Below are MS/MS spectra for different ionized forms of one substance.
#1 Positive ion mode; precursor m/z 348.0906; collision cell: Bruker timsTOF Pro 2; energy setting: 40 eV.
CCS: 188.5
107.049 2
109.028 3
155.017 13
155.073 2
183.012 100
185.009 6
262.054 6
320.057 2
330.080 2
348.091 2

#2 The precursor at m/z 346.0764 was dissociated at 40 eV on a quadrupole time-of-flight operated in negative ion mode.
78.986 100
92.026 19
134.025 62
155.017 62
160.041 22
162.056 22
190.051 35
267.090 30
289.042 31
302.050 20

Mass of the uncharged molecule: 347.0833 from 348.0906 as [M+H]+, 347.0837 from 346.0764 as [M-H]-.
Question: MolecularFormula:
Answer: C17H17NO5S
Question: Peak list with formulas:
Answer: from the [M-H]- precursor, 289.042 C14H11NO4S-, 190.051 C10H8NO3-, 155.017 C7H7O2S-, 134.025 C7H4NO2-, 78.986 CH3O2S-
Question: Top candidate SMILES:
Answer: c1cc(C(=O)Nc2ccc3c(c2)OCCCO3)cc(S(C)(=O)=O)c1
Question: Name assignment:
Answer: N-(3,4-dihydro-2H-1,5-benzodioxepin-7-yl)-3-methanesulfonylbenzamide
